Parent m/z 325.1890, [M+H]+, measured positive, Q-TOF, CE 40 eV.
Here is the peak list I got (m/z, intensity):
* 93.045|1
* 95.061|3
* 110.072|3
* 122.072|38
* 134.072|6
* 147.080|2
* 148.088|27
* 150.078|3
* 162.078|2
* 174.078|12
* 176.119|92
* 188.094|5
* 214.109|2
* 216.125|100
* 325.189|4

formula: C16H20N8
smiles: c12ncnc(NC3CCCN(c4ccc(C)nn4)C3)c1cnn2C
